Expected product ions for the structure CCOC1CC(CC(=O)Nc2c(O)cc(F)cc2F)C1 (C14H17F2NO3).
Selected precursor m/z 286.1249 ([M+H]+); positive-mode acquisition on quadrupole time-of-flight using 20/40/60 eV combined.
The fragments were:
strong (>30%): 116.0312 144.0261 240.0836 172.0211
medium (5-30%): 113.0602 198.0730 99.0810 71.0499 141.0915 96.0251 124.0200 156.0261
